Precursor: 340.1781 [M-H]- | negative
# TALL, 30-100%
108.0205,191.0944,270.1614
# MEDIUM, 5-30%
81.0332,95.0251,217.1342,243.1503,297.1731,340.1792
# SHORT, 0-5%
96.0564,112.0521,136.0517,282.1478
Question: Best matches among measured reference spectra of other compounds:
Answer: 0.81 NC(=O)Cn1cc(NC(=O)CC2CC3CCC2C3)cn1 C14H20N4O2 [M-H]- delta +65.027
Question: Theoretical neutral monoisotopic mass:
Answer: 341.1852
Question: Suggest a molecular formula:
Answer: C18H23N5O2
Question: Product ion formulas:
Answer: 297.1731 C17H21N4O-, 217.1342 C13H17N2O-, 191.0944 C9H11N4O-, 136.0517 C6H6N3O-, 108.0205 C4H2N3O-, 96.0564 C4H6N3-, 95.0251 C4H3N2O-, 81.0332 C5H5O-
Question: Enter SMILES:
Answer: n1(CC(N)=O)cc(NC(=O)C2CN(Cc3ccccc3)CC2C)cn1
Question: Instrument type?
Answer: Bruker timsTOF Pro 2
Question: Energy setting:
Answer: 40 eV
Question: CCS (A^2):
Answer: 194.1
